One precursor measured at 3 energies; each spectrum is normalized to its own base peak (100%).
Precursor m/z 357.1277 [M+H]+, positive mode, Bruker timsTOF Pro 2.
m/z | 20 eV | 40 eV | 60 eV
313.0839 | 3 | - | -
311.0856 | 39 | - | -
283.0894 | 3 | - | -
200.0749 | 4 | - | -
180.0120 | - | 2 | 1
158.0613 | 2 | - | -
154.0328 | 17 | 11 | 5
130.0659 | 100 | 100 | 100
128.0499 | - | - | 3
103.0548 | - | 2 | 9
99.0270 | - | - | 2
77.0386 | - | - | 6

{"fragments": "311.0856 C17H15N2O2S+, 154.0328 C7H8NOS+, 130.0659 C9H8N+", "formula": "C19H20N2O3S", "smiles": "O=C(OCC)c1cc(CC)sc1NC(=O)Cc1c[nH]c2ccccc12"}
